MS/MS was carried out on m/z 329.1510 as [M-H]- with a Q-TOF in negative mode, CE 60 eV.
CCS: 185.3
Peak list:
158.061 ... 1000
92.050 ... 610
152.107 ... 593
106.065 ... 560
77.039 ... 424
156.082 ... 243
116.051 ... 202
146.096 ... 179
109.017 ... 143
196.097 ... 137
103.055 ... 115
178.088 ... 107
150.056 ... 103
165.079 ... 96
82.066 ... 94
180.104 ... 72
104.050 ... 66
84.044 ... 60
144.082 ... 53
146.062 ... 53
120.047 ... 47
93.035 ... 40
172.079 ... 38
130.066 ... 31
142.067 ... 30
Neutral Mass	330.1580
Precursor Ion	C18H21N2O4-
Fragments	158.061 C10H8NO-; 156.082 C11H10N-; 152.107 C9H14NO-; 146.096 C10H12N-; 116.051 C8H6N-; 106.065 C7H8N-; 92.050 C6H6N-; 77.039 C6H5-
Formula	C18H22N2O4
Rdbe	9
Groups	carboxylic acid, amide, lactam, benzene ring
Smiles	O=C(O)CN(C(=O)C1CC(=O)N(C2CCCC2)C1)c1ccccc1
